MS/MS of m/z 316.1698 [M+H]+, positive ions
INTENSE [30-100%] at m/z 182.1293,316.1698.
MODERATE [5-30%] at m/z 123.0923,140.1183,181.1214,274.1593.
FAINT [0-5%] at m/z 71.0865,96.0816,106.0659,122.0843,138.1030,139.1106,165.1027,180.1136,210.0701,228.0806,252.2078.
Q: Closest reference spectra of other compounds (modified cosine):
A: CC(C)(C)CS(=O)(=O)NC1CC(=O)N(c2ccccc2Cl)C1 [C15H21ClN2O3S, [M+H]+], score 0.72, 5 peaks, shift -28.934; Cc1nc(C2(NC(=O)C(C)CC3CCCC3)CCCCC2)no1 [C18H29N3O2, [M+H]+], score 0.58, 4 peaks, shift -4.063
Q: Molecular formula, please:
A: C14H25N3O3S
Q: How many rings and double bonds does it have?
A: 4
Q: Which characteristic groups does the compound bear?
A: sulfonamide; piperidine
Q: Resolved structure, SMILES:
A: CC(CC)CS(=O)(=O)N1CCCC(Cc2noc(C)n2)C1
Q: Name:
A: 3-[(5-methyl-1,2,4-oxadiazol-3-yl)methyl]-1-(2-methylbutanesulfonyl)piperidine
Q: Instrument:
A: Bruker timsTOF Pro 2
Q: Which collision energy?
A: 20 eV
Q: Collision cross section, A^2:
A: 171.1
